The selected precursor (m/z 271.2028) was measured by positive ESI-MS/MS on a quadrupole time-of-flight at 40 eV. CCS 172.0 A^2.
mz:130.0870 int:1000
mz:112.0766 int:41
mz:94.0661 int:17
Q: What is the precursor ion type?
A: [M+H]+
Q: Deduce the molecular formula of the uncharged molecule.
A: C14H26N2O3
Q: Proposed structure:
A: CC1CCC(NC(=O)C(C)N2CC(O)C(O)C2)CC1
Q: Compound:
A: 2-(3,4-dihydroxypyrrolidin-1-yl)-N-(4-methylcyclohexyl)propanamide
